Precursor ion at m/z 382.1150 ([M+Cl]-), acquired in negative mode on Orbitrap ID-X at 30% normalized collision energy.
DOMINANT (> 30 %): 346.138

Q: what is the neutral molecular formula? C15H20F3N3O3. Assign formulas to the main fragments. 346.138 C15H19F3N3O3-. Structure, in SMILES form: CC1COCC(CO)(CNC(=O)c2ccnc(C(F)(F)F)c2)N1C.
